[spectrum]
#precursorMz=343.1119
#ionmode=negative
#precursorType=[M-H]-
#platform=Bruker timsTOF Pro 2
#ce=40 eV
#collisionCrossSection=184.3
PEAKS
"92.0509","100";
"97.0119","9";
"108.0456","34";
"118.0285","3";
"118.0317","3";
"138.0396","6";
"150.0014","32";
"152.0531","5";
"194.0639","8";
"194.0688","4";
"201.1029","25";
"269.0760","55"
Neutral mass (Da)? 344.1195
Any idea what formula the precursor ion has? C18H19N2O3S-
Base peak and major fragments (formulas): 269.0760 C15H13N2OS-; 201.1029 C12H13N2O-; 150.0014 C7H4NOS-; 108.0456 C6H6NO-; 92.0509 C6H6N-
What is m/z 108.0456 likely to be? C6H6NO-
Which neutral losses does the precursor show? C3H6O2 (C3H6O2 (methyl acetate or propionic acid)) to 269.0760
Provide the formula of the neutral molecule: C18H20N2O3S
Calculate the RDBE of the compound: 10
Substructures: carboxylic acid; lactam; tertiary amine; benzene ring; thiophene
SMILES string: CCN(Cc1ccsc1C(=O)O)C1CCN(c2ccccc2)C1=O
